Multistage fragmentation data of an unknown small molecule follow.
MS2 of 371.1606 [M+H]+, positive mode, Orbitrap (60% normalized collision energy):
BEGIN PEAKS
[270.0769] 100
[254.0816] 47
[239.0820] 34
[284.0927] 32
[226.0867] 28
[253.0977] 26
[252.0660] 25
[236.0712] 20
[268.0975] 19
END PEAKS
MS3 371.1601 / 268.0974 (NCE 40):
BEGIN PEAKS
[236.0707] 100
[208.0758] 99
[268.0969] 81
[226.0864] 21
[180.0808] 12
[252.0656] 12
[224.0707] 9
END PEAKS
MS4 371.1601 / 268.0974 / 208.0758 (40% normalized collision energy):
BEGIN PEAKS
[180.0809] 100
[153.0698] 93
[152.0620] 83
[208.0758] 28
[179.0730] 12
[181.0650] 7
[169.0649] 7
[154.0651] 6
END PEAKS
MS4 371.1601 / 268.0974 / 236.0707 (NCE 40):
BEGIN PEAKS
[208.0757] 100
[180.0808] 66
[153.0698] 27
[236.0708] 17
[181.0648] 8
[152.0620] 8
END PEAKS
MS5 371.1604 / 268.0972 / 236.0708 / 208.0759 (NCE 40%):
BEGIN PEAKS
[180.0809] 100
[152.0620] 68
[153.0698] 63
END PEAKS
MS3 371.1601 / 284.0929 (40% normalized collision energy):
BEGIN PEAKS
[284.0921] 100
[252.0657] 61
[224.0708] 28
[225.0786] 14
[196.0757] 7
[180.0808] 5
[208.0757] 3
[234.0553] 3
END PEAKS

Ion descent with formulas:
C20H23N2O5+, minus C4H9NO2 gives C16H14NO3+, minus C2H4O2 gives C14H10NO+
C20H23N2O5+, minus C4H9NO2 gives C16H14NO3+, minus CH4O gives C15H10NO2+, minus CO gives C14H10NO+
C20H23N2O5+, minus C4H9NO gives C16H14NO4+
Formula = C20H22N2O5
Smiles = COC(=O)c1c(C)nc(C)c(C(=O)OCC(C)C)c1-c1ccccc1N=O
Name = Dehydronitrosonisoldipine
